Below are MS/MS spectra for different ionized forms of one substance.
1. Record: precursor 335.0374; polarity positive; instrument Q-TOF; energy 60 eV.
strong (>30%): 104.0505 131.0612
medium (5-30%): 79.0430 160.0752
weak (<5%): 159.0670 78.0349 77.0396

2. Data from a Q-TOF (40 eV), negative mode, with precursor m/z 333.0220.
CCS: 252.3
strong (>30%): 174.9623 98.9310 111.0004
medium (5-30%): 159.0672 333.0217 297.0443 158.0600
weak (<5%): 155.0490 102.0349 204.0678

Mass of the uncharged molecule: 334.0301 from 335.0374 as [M+H]+, 334.0293 from 333.0220 as [M-H]-.
Formula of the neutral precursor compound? C14H11ClN4O2S. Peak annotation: from the [M-H]- precursor, 297.0443 C14H9N4O2S-, 174.9623 C6H4ClO2S-, 159.0672 C8H7N4-, 111.0004 C6H4Cl-. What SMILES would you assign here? O=S(=O)(Nc1cc(-c2ccncc2)n[nH]1)c1ccccc1Cl.
